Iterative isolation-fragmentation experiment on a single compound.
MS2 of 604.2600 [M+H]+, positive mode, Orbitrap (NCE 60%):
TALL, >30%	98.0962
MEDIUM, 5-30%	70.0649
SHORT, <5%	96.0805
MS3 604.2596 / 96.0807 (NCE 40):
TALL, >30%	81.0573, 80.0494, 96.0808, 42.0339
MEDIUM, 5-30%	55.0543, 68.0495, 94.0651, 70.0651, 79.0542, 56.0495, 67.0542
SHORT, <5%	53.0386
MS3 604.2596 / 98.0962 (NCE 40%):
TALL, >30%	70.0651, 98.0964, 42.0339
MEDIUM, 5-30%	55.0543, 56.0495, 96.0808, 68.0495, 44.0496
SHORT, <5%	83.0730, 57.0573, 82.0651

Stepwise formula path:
C32H36ClFN7O2+, minus C26H26ClFN6O2 gives C6H10N+
C32H36ClFN7O2+, minus C26H24ClFN6O2 gives C6H12N+
Q: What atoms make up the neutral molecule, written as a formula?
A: C32H35ClFN7O2
Q: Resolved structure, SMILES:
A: C=C(F)C(=O)N1CCN(c2nc(OCC3CCCN3C)nc3c2CCN(c2cccc4cccc(Cl)c24)C3)CC1CC#N
